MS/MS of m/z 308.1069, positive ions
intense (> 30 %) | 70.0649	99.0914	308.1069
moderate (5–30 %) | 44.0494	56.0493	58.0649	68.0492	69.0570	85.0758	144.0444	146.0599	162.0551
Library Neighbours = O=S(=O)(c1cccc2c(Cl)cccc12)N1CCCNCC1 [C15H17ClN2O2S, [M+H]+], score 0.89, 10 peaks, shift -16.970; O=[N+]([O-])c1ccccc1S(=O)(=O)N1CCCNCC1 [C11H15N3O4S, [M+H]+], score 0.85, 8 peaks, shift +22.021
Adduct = [M+H]+
Neutral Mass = 307.0991
Formula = C14H17N3O3S
Fragments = 99.0914 C5H11N2+; 70.0649 C4H8N+; 68.0492 C4H6N+
Class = Organoheterocyclic compounds > Isoquinolines and derivatives > Isoquinolones and derivatives
Smiles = O=c1[nH]ccc2c(S(=O)(=O)N3CCCNCC3)cccc12
Name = Hydroxyfasudil
Instrument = Orbitrap ID-X
Collision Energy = NCE 20/45/60 merged
